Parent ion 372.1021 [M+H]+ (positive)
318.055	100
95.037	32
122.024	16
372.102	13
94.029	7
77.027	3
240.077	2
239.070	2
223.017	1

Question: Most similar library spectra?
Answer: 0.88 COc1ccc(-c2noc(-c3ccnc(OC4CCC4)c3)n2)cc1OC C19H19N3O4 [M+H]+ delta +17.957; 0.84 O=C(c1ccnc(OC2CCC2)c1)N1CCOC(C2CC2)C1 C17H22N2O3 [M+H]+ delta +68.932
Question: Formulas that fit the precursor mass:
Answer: C18H14F5NO2 (+1.0 ppm), C18H17N3O4S (+2.3 ppm), C10H19ClF5N5S (-5.8 ppm), C23H17NO2S (-8.6 ppm), C16H16F3N3O2S (+8.9 ppm); 122 CHNOPSFCl formulas within 10 ppm
Question: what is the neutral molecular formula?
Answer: C18H17N3O4S
Question: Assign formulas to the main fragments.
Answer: 318.055 C14H12N3O4S+; 95.037 C5H5NO+; 94.029 C5H4NO+
Question: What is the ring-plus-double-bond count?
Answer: 12
Question: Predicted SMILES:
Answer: CS(=O)(=O)c1ccc(-c2noc(-c3ccnc(OC4CCC4)c3)n2)cc1
Question: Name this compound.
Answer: 2-cyclobutoxy-4-[3-(4-methanesulfonylphenyl)-1,2,4-oxadiazol-5-yl]pyridine
Question: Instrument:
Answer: Bruker timsTOF Pro 2
Question: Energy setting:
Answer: stepped 20/40/60 eV
Question: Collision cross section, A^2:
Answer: 200.6
